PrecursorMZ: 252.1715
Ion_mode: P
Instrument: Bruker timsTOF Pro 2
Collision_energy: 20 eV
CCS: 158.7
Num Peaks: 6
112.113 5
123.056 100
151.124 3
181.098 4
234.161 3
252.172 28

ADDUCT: [M+H]+
FORMULA: C13H21N3O2
FRAGMENTS: 181.098 C9H13N2O2+; 123.056 C6H7N2O+; 112.113 C7H14N+
RDBE: 5
SMILES: Cc1c(C(=O)N2CC(C)OC(C)(C)C2)cnn1C
